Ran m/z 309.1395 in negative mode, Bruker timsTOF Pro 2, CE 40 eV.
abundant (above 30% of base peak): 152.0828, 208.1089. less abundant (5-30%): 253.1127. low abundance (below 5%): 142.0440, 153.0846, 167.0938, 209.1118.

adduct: [M-H]-
formula: C14H22N4O2S
smiles: CCC(=O)N1CCCCC1C(=O)Nc1nnc(C(C)C)s1
